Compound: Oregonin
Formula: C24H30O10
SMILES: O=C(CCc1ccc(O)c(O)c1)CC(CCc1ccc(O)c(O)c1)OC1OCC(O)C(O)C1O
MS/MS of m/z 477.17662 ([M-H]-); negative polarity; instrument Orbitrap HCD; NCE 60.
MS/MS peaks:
mass/charge | 57.03418 | 59.01347 | 71.01349 | 83.04990 | 109.02921 | 121.02925 | 147.04497 | 205.08647
INTENSITY | 3 | 8 | 3 | 100 | 13 | 88 | 9 | 25
assignment | C3H5O- | C2H3O2- | C3H3O2- | C5H7O- | C6H5O2- | C7H5O2- | C9H7O2- | C12H13O3-
